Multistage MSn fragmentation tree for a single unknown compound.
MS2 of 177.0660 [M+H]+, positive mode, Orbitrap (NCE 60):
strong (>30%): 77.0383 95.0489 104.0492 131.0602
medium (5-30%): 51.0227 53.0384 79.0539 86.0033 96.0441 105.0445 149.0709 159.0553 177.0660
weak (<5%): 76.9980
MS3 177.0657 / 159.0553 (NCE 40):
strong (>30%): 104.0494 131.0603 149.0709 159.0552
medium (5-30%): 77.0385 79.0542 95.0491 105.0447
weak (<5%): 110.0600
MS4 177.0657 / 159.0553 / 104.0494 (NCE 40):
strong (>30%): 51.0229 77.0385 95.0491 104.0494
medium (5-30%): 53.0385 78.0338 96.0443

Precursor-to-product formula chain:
C9H9N2O2+, minus H2O gives C9H7N2O+, minus C2HNO gives C7H6N+
{"formula": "C9H8N2O2", "smiles": "Cc1ccn2cnc(C(=O)O)c2c1", "name": "7-methylimidazo[1,5-a]pyridine-1-carboxylic acid"}
